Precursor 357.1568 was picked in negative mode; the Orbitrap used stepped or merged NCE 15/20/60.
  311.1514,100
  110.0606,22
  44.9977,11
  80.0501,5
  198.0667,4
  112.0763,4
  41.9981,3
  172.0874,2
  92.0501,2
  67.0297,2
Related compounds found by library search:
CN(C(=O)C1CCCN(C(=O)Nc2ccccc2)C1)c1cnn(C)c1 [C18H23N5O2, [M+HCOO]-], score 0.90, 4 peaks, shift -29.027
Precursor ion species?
[M+HCOO]-
Elemental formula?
C17H20N4O2
Proposed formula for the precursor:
C18H21N4O4-
What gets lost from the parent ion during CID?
CH2O2 (formic acid from the adduct) to 311.1514
Functional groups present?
urea; benzene ring; morpholine; pyrrolidine; pyrazole
Structure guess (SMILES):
O=C(Nc1cccc(Cn2cccn2)c1)N1C2CCC1COC2
